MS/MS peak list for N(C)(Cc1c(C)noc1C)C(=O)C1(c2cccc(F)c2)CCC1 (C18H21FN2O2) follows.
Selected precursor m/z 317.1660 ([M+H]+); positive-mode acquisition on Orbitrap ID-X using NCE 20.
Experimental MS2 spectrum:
68.0494	20
110.0601	179
124.0757	28
149.0762	999
190.1030	23
208.1135	111
220.1135	30
246.0926	22
274.1243	33
276.1400	52
289.1351	35
317.1661	715
